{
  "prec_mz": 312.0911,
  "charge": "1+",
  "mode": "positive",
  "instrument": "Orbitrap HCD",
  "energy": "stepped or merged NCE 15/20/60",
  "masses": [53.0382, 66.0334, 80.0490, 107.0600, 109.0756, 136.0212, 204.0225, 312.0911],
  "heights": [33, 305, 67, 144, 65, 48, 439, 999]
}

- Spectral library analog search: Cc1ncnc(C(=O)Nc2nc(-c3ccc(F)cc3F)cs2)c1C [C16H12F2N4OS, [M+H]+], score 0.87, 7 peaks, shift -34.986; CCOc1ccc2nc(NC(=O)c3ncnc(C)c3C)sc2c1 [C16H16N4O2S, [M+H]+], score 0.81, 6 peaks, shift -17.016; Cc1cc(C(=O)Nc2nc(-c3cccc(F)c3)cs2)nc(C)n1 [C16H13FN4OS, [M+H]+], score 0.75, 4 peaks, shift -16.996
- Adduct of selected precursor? [M+H]+
- Candidate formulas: C6H17Cl2F2N7O (-0.5 ppm), C15H13N5OS (-0.8 ppm), C11H19Cl2F4N (+2.4 ppm), C9H15ClF5N3O (+4.6 ppm), C16H14N3O2P (+4.7 ppm); 26 CHNOPSFCl formulas within 5 ppm
- From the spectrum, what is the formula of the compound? C15H13N5OS
- Label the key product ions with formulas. 204.0225 C9H6N3OS+, 109.0756 C6H9N2+, 107.0600 C6H7N2+, 80.0490 C5H6N+
- Canonical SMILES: Cc1ncnc(C(=O)Nc2nc(-c3ccccn3)cs2)c1C
